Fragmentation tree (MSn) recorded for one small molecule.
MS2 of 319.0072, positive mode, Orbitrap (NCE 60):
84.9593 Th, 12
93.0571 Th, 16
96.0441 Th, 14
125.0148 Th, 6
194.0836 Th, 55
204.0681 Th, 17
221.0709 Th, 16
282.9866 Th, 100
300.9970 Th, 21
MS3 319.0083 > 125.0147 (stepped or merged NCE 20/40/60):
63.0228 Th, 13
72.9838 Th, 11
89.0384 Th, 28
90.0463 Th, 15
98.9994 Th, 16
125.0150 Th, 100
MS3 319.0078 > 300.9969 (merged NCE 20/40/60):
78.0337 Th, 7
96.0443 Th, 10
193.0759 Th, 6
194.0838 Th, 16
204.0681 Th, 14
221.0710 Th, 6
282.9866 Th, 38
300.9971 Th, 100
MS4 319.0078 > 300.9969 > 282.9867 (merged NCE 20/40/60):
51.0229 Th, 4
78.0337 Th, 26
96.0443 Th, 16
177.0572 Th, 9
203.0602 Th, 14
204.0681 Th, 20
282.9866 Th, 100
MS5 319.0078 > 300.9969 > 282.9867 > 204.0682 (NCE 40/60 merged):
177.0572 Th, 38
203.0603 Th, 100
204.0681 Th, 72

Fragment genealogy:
C14H12BrN2O2+ -(H2O)-> C14H10BrN2O+ -(H2O)-> C14H8BrN2+ -(Br)-> C14H8N2+
Q: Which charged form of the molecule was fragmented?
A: [M+H]+
Q: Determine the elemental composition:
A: C14H11BrN2O2
Q: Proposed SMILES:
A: O=C1Nc2ccc(Br)cc2C1(O)Cc1ccccn1
